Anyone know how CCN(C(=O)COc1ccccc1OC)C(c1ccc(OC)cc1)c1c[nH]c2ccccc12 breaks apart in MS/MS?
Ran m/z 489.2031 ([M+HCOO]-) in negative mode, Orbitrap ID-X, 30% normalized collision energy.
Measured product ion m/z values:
[123.044: 14; 148.075: 100; 176.070: 13]
